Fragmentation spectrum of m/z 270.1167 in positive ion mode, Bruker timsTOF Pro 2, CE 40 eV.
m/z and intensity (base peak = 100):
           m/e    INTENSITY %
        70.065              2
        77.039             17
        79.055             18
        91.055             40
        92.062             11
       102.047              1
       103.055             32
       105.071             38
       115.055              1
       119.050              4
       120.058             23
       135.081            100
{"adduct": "[M+H]+", "candidate_formulas": "C13H19NO3S (+3.2 ppm), C10H18ClF2N3O (-4.5 ppm), C9H19NO8 (-6.1 ppm), C14H12FN5 (+6.5 ppm), C10H23NO3S2 (-9.3 ppm); 16 CHNOPSFCl formulas within 10 ppm", "formula": "C13H19NO3S", "precursor_ion": "C13H20NO3S+", "fragments": "135.081 C9H11O+; 105.071 C8H9+; 91.055 C7H7+", "smiles": "C1CCN(S(=O)(=O)c2cc(OC)c(C)cc2C)C1", "name": "1-(5-methoxy-2,4-dimethylbenzenesulfonyl)pyrrolidine"}
